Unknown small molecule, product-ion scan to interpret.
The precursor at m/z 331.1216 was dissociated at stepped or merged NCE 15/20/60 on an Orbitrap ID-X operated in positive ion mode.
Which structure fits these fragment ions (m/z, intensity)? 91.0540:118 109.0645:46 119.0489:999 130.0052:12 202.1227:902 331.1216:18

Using [M+H]+, the arithmetic 331.1216 - 1.0073 gives 330.1143 Da for M.
Elemental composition C18H19ClN2O2 (+2.5 ppm, RDBE 10), picked from 31 formulas within 5 ppm.
Major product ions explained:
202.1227 C13H16NO+, loss of C5H4ClNO
119.0489 C8H7O+, loss of C10H13ClN2O
91.0540 C7H7+, loss of C11H13ClN2O2
Here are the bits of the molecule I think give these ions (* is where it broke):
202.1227 *C1CCCN(C(=O)c2ccccc2C)C1
119.0489 *C(=O)c1ccccc1C
91.0540 *c1ccccc1C
We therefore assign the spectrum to Cc1ccccc1C(=O)N1CCCC(Oc2ccncc2Cl)C1, a compound of formula C18H19ClN2O2.
